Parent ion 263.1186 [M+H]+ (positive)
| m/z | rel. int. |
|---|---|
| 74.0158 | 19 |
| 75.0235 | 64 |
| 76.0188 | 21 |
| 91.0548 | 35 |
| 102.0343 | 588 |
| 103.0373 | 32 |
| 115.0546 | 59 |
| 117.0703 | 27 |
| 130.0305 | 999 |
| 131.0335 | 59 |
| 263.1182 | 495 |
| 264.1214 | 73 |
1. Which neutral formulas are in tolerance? C11H19ClF4 (+0.7 ppm), C17H14N2O (+2.7 ppm), C15H19O2P (-3.6 ppm), C13H20ClFO2 (-8.6 ppm); 18 CHNOPSFCl formulas within 10 ppm
2. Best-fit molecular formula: C17H14N2O
3. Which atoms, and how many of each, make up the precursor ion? C17H15N2O+
4. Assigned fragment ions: 130.0305 C8H4NO+; 102.0343 C7H4N+; 75.0235 C6H3+
5. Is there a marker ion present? 91.0548 = benzyl/tropylium
6. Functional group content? amide; nitrile; benzene ring
7. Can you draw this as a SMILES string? N#Cc1ccc(C(=O)N2CCc3ccccc3C2)cc1
8. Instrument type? Bruker timsTOF Pro 2
9. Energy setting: stepped 20/40/60 eV
